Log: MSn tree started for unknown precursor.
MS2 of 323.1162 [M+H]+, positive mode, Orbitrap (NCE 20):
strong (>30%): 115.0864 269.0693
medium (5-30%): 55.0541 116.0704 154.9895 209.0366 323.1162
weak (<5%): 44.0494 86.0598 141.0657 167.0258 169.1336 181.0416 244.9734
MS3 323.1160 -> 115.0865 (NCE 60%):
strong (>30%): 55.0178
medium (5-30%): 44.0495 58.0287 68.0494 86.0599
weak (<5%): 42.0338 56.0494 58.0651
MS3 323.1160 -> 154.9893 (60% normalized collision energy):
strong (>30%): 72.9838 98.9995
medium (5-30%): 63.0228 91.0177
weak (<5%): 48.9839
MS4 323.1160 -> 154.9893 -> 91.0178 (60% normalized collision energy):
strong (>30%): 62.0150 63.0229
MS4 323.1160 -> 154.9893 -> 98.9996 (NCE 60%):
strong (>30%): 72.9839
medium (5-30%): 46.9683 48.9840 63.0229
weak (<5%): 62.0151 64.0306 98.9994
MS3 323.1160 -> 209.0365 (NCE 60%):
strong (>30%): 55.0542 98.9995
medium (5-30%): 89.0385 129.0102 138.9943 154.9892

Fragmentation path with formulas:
C16H20ClN2O3+ -(C11H9ClO2)-> C5H11N2O+
C16H20ClN2O3+ -(C9H16N2O)-> C7H4ClO2+ -(CHClO)-> C6H3O+
C16H20ClN2O3+ -(C9H16N2O)-> C7H4ClO2+ -(C2O2)-> C5H4Cl+
C16H20ClN2O3+ -(C5H10N2O)-> C11H10ClO2+
FORMULA	C16H19ClN2O3
SMILES	CNC(=O)C1CN(C(=O)c2c(Cl)cccc2OCC2CC2)C1
